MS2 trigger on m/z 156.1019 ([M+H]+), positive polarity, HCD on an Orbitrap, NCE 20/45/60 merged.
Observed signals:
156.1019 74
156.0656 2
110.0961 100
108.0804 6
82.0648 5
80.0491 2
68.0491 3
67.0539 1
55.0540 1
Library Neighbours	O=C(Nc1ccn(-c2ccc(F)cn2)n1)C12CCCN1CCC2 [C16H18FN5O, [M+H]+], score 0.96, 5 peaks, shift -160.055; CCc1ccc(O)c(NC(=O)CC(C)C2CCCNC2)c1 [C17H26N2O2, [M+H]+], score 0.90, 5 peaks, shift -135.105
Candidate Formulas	C8H13NO2 (0.0 ppm)
Formula	C8H13NO2
Fragments	110.0961 C7H12N+, 108.0804 C7H10N+, 82.0648 C5H8N+, 68.0491 C4H6N+
Smiles	O=C(O)C12CCCN1CCC2
